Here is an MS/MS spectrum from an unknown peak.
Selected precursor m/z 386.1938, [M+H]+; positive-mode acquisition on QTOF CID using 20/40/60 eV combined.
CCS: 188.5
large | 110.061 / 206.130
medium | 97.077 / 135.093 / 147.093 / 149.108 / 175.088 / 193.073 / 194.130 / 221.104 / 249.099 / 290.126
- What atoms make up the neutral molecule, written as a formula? C18H23N7O3
- Best-matching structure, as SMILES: Cc1c(C2C(CNc3c(C#N)c(=O)n(C)c(=O)n3C)CC(=O)N2C)cnn1C
